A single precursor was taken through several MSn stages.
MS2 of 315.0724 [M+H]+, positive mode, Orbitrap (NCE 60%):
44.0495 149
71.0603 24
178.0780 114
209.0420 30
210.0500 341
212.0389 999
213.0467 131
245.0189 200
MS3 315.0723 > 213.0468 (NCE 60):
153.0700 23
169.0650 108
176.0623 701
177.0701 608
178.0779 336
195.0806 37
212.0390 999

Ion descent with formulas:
C17H16ClN2S+ -(C3H6N2S)-> C14H10Cl+
formula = C17H15ClN2S
smiles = Clc1ccc2c(c1)C(C1=NCCN1)c1ccccc1CS2
